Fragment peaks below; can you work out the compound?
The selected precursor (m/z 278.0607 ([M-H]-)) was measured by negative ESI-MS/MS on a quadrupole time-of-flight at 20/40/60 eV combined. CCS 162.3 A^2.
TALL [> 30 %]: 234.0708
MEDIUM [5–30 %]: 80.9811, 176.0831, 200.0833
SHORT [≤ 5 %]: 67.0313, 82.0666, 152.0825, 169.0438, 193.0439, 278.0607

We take [M-H]-, so the intact neutral weighs 278.0607 + 1.0073 = 279.0680 Da.
41 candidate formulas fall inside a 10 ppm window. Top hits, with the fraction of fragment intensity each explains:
C12H13N3O3S +0.8 ppm, 100%
C9H14FN3O4S -3.3 ppm, 100%
C10H18NO4PS -5.2 ppm, 100%
C6H15F2N3O5S -7.4 ppm, 99%
Equal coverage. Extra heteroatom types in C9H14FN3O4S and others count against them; C12H13N3O3S stands (+0.8 ppm, RDBE 8).
Fragments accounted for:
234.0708 C11H12N3OS-, loss of carbon dioxide (CO2)
152.0825 C7H10N3O-, loss of C5H2O2S
80.9811 C4HS-, loss of C8H11N3O3
67.0313 C3H3N2-, loss of C9H9NO3S
Identification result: 5-(1-propyl-1H-pyrazole-5-amido)thiophene-3-carboxylic acid (C12H13N3O3S) with SMILES CCCn1nccc1C(=O)Nc1cc(C(=O)O)cs1.
